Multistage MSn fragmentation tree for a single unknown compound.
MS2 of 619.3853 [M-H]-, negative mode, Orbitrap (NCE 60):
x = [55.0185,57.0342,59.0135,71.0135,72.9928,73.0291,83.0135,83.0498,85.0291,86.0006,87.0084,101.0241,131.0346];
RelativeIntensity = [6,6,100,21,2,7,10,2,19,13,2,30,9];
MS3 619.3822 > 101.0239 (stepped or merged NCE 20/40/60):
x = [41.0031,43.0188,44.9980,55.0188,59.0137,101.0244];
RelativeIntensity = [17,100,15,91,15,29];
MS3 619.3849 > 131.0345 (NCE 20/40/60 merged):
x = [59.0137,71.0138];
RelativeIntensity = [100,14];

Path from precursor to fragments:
C35H55O9- -(C31H50O6)-> C4H5O3-
C35H55O9- -(C30H48O5)-> C5H7O4-
Which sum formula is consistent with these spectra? C35H56O9. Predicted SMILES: O=C(O)C(C)=CCCC(C)C1CC(O)C2(C)C3CCC4C(C)(C)C(OC5OCC(O)C(O)C5O)CCC45CC35CC(O)C12C.
